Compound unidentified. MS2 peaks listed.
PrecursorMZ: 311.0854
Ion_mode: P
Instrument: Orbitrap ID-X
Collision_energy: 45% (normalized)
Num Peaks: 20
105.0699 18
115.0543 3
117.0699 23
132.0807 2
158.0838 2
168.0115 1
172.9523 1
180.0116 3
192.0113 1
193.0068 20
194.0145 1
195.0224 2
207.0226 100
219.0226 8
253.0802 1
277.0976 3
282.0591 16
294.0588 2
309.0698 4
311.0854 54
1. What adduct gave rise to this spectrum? [M+H]+
2. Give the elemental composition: C17H14N2O2S
3. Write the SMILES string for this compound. c12cc3c(cc1sc(N1CCc4ccccc4C1)n2)OCO3
